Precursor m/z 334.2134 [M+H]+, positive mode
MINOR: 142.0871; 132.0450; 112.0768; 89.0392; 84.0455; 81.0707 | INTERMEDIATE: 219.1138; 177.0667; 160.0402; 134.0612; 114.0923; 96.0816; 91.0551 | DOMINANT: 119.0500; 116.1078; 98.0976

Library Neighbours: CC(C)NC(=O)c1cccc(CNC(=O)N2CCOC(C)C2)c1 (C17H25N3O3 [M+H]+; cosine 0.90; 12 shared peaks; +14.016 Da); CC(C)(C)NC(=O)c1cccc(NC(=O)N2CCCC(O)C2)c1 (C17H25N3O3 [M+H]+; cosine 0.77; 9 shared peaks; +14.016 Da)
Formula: C18H27N3O3
Fragments: 160.0402 C9H6NO2+; 119.0500 C8H7O+; 116.1078 C6H14NO+; 114.0923 C6H12NO+; 98.0976 C6H12N+
Diagnostic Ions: 91.0551 = benzyl/tropylium
Groups: amide; urea; benzene ring; morpholine
Smiles: N1(C(=O)NCc2cccc(C(=O)NC(C)C)c2)CC(C)OC(C)C1
Instrument: Bruker timsTOF Pro 2
Collision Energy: 40 eV
Ccs: 186.0
